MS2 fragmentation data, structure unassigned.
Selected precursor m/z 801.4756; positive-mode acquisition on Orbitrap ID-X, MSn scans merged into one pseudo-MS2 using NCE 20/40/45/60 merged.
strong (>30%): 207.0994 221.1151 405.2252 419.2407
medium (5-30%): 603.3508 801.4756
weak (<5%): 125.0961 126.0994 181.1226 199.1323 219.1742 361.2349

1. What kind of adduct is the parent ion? [M+Na]+
2. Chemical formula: C43H70O12
3. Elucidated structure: CCC1CC2CCC(O2)C(C)C(=O)OC(CC)CC2CCC(O2)C(C)C(=O)OC(CC)CC2CCC(O2)C(C)C(=O)OC(C)CC2CCC(O2)C(C)C(=O)O1
4. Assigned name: Trinactin
